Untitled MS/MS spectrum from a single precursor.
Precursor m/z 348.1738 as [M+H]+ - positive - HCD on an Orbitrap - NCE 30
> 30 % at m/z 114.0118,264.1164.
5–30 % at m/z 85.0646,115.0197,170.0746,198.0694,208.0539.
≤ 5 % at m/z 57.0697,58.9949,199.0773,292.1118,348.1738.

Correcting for [M+H]+, the parent compound comes out at 348.1738 - 1.0073 = 347.1665 Da.
Of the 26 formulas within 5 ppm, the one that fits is C18H25N3O2S (-0.6 ppm, RDBE 8).
Fragment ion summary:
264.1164 C13H18N3OS+, loss of C5H8O
208.0539 C9H10N3OS+, loss of C9H16O
198.0694 C8H12N3OS+, loss of C10H14O
170.0746 C7H12N3S+, loss of C11H14O2
115.0197 C3H5N3S+, loss of C15H21O2
114.0118 C3H4N3S+, loss of C15H22O2
85.0646 C5H9O+, loss of C13H17N3OS
Bond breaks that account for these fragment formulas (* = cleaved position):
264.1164 *Nc1nnc(COc2ccc(C(C)(C)C)cc2)s1
208.0539 *Nc1nnc(COc2ccc(*)cc2)s1
198.0694 *Cc1nnc(NC(=O)CCCC)s1
115.0197 *Cc1nnc(N*)s1
The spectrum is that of N-{5-[(4-tert-butylphenoxy)methyl]-1,3,4-thiadiazol-2-yl}pentanamide, C18H25N3O2S, SMILES C(CC)CC(=O)Nc1nnc(COc2ccc(C(C)(C)C)cc2)s1.
